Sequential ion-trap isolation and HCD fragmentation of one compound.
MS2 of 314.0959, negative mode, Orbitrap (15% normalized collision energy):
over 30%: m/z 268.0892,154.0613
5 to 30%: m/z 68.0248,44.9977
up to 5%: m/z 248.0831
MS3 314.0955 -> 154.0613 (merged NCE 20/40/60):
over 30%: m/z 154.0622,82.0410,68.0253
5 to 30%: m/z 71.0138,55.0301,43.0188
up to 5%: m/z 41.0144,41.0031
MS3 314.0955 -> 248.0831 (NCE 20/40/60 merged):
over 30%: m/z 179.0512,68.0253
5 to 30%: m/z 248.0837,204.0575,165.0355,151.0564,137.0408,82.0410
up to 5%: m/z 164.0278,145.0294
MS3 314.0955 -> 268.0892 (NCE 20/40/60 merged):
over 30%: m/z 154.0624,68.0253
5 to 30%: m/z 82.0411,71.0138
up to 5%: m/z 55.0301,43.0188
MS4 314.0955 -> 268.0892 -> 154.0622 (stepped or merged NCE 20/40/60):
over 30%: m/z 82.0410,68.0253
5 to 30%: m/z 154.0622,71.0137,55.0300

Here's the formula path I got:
C13H14F2N3O4- -(C7H6F2O2)-> C6H8N3O2-
C13H14F2N3O4- -(CH3FO2)-> C12H11FN3O2-
C13H14F2N3O4- -(CH2O2)-> C12H12F2N3O2- -(C6H4F2)-> C6H8N3O2-
{"adduct": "[M+HCOO]-", "formula": "C12H13F2N3O2", "smiles": "CC(O)C(O)(Cn1cncn1)c1ccc(F)cc1F"}
